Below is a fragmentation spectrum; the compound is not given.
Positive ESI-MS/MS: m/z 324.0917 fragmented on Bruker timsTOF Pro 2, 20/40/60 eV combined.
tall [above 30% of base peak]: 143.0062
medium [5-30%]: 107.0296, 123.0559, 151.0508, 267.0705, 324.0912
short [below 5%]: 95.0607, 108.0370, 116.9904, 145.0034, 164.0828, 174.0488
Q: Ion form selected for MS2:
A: [M+H]+
Q: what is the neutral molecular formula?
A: C15H15ClFN3O2
Q: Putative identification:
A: N-[(4-chloro-3-fluorophenyl)methyl]-N,5,6-trimethyl-3-oxo-3,4-dihydropyrazine-2-carboxamide
Q: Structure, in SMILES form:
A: Cc1nc(C(=O)N(C)Cc2ccc(Cl)c(F)c2)c(=O)[nH]c1C
